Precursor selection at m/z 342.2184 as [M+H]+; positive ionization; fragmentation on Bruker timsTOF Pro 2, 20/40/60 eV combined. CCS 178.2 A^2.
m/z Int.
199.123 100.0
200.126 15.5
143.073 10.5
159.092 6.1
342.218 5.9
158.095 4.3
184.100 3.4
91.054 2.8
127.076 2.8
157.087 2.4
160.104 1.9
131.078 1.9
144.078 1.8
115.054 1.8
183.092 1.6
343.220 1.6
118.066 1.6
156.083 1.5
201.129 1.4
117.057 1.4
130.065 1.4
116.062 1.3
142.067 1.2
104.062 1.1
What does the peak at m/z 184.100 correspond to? C12H12N2+
Which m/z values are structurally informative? 91.054 = benzyl/tropylium
Formula: C20H27N3O2
Rings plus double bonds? 9
Predicted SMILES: Cc1cc(C)n(-c2ccc(C(C)NC(=O)CCC3CCCO3)cc2)n1
